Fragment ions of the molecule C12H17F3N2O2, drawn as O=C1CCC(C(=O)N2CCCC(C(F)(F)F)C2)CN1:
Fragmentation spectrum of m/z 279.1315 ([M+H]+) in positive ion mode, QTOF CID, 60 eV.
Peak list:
tall (30-100%): 77.020 / 97.045 / 117.052 / 154.085 / 166.085
medium (5-30%): 70.066 / 77.039 / 89.021 / 95.010 / 98.060 / 109.025 / 134.078 / 152.068 / 152.073 / 208.095
short (0-5%): 81.034 / 91.037 / 95.030 / 180.101 / 190.087
